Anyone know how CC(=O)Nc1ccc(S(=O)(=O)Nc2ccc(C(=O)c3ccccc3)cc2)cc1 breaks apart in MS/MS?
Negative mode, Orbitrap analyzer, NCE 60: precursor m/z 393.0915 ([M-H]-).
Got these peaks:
- TALL: 133.0527 [C8H7NO-] / 194.0603 [C13H8NO-] / 195.0682 / 196.0759 [C13H10NO-] / 286.1104
- MEDIUM: 134.0605 [C8H8NO-] / 149.0475 / 329.1288
